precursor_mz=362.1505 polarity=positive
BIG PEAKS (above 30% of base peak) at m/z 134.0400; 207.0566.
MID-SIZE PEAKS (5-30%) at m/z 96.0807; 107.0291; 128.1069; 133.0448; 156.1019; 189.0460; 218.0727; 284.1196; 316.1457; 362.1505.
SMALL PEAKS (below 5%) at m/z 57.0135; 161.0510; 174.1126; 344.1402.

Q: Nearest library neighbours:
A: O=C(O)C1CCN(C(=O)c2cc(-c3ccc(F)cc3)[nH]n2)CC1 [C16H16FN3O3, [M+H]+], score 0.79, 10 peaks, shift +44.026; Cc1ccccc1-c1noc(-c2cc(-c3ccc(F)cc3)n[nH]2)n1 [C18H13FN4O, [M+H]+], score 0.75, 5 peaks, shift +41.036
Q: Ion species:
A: [M+H]+
Q: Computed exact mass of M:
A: 361.1438
Q: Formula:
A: C18H20FN3O4
Q: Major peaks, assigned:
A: 316.1457 C17H19FN3O2+; 189.0460 C10H6FN2O+; 96.0807 C6H10N+
Q: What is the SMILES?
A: COCC1(C(=O)O)CCN(C(=O)c2cc(-c3ccc(F)cc3)n[nH]2)CC1
Q: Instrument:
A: Orbitrap ID-X, MSn scans merged into one pseudo-MS2
Q: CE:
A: merged NCE 20/30/40/60
